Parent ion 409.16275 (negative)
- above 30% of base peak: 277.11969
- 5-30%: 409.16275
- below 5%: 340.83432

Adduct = [M-H]-
Candidate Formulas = C20H22N6O4 (-0.6 ppm), C17H26ClF3N4O2 (+0.9 ppm), C17H31O9P (-1.3 ppm), C15H23ClN10O2 (+1.5 ppm), C13H19F5N10 (-3.4 ppm); 71 CHNOPSFCl formulas within 5 ppm
Formula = C20H22N6O4
Name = A2AR-agonist-1
Smiles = OCC1OC(n2cnc3c(NCCc4c[nH]c5ccccc45)ncnc32)C(O)C1O
Instrument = Orbitrap ID-X
Collision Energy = NCE 15%
